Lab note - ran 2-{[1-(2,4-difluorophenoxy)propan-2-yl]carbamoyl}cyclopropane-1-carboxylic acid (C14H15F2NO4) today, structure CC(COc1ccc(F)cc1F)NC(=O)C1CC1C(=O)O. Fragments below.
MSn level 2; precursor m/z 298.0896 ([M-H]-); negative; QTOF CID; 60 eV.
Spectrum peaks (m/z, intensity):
above 30% of base peak:
129.016 [C6H3F2O-]	89.004	109.010 [C6H2FO-]
CCS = 167.1
